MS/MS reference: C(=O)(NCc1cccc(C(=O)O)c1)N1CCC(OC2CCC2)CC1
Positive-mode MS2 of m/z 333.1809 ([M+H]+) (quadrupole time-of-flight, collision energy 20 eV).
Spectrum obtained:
# m/e	RelativeIntensity	assignment
84.081	999	C5H10N+
102.091	72	C5H12NO+
110.060	40	C6H8NO+
110.097	68	C7H12N+
128.071	267	C6H10NO2+
134.061	189	C8H8NO+
135.045	25	C8H7O2+
138.128	884	C9H16N+
156.139	225	C9H18NO+
182.118	358	C10H16NO2+
243.113	262	C14H15N2O2+
261.124	651	C14H17N2O3+
279.135	173	C14H19N2O4+
333.182	317	C18H25N2O4+
Ion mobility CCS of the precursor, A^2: 185.2
